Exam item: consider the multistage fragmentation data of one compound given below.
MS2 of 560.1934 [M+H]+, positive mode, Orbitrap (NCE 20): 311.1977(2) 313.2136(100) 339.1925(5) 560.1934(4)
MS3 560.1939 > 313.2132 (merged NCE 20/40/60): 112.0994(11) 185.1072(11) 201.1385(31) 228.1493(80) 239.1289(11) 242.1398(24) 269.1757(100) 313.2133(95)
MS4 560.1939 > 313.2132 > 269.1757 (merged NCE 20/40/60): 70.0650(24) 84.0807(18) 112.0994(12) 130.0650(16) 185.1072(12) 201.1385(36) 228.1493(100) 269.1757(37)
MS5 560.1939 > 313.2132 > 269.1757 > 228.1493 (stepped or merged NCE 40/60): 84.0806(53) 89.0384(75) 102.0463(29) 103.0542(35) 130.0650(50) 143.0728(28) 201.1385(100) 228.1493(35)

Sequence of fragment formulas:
C26H32Cl2N7O3+ -(C9H7Cl2NO3)-> C17H25N6+ -(CH4N2)-> C16H21N4+ -(C2H3N)-> C14H18N3+
Anyone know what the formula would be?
C26H31Cl2N7O3
Structural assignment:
CCN1CCN(c2ccc(Nc3cc(N(C)C(=O)Nc4c(Cl)c(OC)cc(OC)c4Cl)ncn3)cc2)CC1
Record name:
Infigratinib
